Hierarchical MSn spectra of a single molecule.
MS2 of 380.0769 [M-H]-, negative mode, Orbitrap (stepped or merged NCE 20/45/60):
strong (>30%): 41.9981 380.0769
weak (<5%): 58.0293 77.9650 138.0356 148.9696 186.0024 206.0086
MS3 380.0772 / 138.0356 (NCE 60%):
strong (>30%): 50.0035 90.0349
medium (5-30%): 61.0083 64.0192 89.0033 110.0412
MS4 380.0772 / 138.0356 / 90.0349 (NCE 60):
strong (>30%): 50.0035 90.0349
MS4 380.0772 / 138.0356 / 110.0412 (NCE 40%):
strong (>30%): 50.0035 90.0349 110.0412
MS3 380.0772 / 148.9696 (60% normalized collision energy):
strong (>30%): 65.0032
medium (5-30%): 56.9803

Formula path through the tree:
C18H16F2NO4S-, minus C11H15F2NO2 gives C7HO2S-
1. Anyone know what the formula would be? C18H17F2NO4S
2. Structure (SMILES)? O=C(CC1OCCc2ccccc21)NS(=O)(=O)Cc1cccc(F)c1F
